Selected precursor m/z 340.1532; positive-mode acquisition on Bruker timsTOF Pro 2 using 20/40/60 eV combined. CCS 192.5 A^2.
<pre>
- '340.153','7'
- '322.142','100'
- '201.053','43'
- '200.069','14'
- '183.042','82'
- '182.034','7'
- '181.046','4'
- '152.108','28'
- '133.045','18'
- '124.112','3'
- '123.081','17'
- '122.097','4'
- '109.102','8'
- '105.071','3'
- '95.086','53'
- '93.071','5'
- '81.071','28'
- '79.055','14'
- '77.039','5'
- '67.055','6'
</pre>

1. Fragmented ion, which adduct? [M+H]+
2. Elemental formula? C18H20F3NO2
3. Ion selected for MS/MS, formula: C18H21F3NO2+
4. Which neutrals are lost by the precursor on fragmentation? H2O (water) to 322.142
5. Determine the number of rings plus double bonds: 8
6. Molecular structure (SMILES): FC(F)(F)c1ccc(C#CCNC(=O)CC2CCCCC2O)cc1
